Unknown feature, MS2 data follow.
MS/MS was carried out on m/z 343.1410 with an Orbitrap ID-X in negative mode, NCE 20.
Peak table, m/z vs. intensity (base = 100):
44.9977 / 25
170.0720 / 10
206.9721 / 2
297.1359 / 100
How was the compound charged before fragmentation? [M+HCOO]-. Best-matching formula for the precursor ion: C17H19N4O4-. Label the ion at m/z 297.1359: C16H17N4O2-. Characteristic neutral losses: CH2O2 (formic acid from the adduct) to 297.1359. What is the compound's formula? C16H18N4O2. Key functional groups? amide; alcohol; benzene ring; piperidine; pyrimidine. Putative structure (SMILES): NC(=O)C1(O)CCN(c2ccnc(-c3ccccc3)n2)CC1.
